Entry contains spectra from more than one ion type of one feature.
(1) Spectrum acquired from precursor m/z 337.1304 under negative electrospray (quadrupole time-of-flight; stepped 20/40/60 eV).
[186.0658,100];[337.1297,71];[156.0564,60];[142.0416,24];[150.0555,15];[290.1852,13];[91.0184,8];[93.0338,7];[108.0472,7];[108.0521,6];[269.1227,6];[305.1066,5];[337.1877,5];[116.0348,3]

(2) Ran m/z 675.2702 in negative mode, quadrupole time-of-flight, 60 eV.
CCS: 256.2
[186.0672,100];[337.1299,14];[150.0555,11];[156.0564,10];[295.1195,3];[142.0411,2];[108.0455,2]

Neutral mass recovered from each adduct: 338.1377 from 337.1304 as [M-H]-, 338.1387 from 675.2702 as [2M-H]-.
FORMULA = C18H18N4O3
FRAGMENTS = from the [2M-H]- precursor, 337.1299 C18H17N4O3-; 295.1195 C16H15N4O2-; 186.0672 C10H8N3O-; 156.0564 C9H6N3-; 150.0555 C8H8NO2-
NAME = N-[2-(3-acetamidophenoxy)ethyl]-1H-1,3-benzodiazole-5-carboxamide
SMILES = C(COc1cccc(NC(C)=O)c1)NC(=O)c1ccc2[nH]cnc2c1
